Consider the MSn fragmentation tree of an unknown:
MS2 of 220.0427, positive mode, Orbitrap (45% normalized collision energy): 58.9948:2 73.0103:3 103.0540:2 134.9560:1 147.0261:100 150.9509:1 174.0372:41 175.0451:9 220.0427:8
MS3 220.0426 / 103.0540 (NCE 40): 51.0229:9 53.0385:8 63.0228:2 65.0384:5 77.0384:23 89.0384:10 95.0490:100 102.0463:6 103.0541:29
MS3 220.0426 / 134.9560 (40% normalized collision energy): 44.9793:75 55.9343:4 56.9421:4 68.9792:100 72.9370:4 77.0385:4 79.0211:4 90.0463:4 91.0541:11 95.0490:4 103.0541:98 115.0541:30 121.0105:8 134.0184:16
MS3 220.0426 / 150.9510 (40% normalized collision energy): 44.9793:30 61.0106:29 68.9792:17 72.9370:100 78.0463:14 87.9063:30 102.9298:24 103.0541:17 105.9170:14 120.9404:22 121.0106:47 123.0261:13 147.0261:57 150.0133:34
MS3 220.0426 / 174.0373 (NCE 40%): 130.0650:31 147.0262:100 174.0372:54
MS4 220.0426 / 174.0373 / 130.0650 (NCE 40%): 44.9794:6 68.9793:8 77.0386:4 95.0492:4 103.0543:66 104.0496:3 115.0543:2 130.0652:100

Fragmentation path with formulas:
C11H10NO2S+, minus CH2O2 gives C10H8NS+, minus CS gives C9H8N+
In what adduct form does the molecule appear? [M+H]+
Write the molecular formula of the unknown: C11H9NO2S
Suggested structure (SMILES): c1(-c2ncsc2CC(=O)O)ccccc1
